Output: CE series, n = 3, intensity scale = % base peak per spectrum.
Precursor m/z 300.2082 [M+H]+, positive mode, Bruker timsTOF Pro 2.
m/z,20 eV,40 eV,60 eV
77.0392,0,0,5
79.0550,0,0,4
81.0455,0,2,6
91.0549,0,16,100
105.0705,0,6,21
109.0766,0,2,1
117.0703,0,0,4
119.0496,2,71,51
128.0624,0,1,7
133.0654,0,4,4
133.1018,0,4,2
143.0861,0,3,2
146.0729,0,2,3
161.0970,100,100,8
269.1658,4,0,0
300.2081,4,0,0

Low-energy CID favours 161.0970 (C11H13O+), whereas high-energy CID favours 91.0549 (C7H7+).
{"formula": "C18H25N3O", "smiles": "CCn1nccc1CN(C)Cc1cccc2c1OC(C)(C)C2"}
